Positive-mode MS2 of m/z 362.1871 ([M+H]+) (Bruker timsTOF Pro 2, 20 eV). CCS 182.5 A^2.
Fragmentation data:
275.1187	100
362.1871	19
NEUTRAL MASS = 361.1790
FORMULA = C22H23N3O2
SMILES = Cc1cc(C(=O)N2CCOCC2)ccc1NCc1cnc2ccccc2c1
